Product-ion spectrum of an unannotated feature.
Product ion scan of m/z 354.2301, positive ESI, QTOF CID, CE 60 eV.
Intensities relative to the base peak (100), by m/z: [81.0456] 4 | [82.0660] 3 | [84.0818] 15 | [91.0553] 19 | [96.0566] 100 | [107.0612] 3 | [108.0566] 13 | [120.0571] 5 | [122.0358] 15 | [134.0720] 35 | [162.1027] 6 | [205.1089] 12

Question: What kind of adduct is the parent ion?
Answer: [M+H]+
Question: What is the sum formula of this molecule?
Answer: C20H27N5O
Question: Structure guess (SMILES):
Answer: C1CN(C(=O)NC(C)CCc2ccccc2)CCC1Nc1cccnn1
